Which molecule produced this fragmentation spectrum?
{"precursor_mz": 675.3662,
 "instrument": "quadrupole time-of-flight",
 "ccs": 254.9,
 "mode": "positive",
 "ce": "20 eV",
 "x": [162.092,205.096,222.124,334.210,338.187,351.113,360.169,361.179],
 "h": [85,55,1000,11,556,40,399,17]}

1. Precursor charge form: [2M+H]+
2. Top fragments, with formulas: 338.187 C20H24N3O2+, 222.124 C11H16N3O2+, 205.096 C11H13N2O2+, 162.092 C10H12NO+
3. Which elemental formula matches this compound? C20H23N3O2
4. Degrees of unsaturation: 11
5. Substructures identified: amide, urea, benzene ring
6. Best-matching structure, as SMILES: CC(=O)Nc1cccc(C(C)NC(=O)NC2CCc3ccccc32)c1
7. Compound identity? N-[3-(1-{[(2,3-dihydro-1H-inden-1-yl)carbamoyl]amino}ethyl)phenyl]acetamide
